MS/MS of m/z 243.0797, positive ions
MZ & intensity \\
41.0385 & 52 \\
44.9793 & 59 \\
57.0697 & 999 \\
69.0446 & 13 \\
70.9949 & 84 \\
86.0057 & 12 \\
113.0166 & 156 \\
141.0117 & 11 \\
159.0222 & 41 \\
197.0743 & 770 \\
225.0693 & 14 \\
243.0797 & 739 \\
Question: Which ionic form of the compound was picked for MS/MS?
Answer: [M+H]+
Question: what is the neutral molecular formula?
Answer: C10H14N2O3S
Question: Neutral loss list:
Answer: CH2O2 (formic acid (or H2O + CO)) to 197.0743
Question: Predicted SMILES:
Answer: CC(C)(C)C(=O)Nc1nc(CC(=O)O)cs1
Question: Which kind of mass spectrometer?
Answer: Orbitrap ID-X, MSn scans merged into one pseudo-MS2
Question: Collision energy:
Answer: stepped or merged NCE 20/30/40/60
